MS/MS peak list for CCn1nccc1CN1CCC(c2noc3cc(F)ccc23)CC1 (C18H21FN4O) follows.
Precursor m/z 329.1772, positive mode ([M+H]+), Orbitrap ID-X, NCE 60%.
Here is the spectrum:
{"m_z": [109.0759, 99.0553, 82.0650, 81.0445, 54.0337], "height": [66, 9, 2, 100, 2], "ann": ["C6H9N2+", "", "C5H8N+", "C4H5N2+", "C3H4N+"]}
